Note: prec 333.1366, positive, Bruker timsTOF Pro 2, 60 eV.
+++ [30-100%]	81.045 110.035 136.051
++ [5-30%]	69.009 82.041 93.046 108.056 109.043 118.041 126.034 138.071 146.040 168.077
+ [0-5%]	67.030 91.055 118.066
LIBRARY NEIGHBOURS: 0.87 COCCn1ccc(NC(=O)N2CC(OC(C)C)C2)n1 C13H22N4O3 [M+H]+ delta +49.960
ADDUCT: [M+H]+
CANDIDATE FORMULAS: C17H21N2O3P (+1.0 ppm), C16H17FN4O3 (+2.6 ppm), C12H22F2O8 (+3.2 ppm), C12H21F4N2O2P (+5.0 ppm); 66 CHNOPSFCl formulas within 10 ppm
FORMULA: C16H17FN4O3
GROUPS: amide, methoxy, benzene ring, pyrazole, aryl fluoride
SMILES: COCCn1ccc(NC(=O)C(=O)N2CCc3cccc(F)c32)n1
